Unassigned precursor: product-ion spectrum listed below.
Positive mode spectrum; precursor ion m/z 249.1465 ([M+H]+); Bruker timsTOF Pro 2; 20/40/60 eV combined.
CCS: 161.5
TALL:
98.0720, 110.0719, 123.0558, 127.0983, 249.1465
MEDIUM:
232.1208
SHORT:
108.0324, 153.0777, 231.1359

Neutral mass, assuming [M+H]+: 249.1465 - 1.0073 = 248.1392 Da.
Even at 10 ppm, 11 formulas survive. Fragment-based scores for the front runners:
C8H17FN6O2 -1.9 ppm, 67%
C11H16N6O +2.7 ppm, 100%
C9H21N4O2P -4.0 ppm, 67%
C11H24N2S2 +4.6 ppm, 3%
C10H21ClN4O -4.7 ppm, 39%
Best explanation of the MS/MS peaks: C11H16N6O (+2.7 ppm, RDBE 7).
Fragment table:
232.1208 C11H14N5O+, loss of ammonia (H3N)
231.1359 C11H15N6+, loss of water (H2O)
127.0983 C5H11N4+, loss of C6H6N2O
123.0558 C6H7N2O+, loss of C5H10N4
110.0719 C5H8N3+, loss of C6H9N3O
98.0720 C4H8N3+, loss of C7H9N3O
Likely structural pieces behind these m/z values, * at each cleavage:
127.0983 *NCc1nnc(C)n1C
123.0558 *C(=O)c1cc(CC)n[nH]1
110.0719 *Cc1nnc(C)n1C
98.0720 *c1nnc(C)n1C
Spectrum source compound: CCc1cc(C(=O)NCc2nnc(C)n2C)[nH]n1, C11H16N6O.
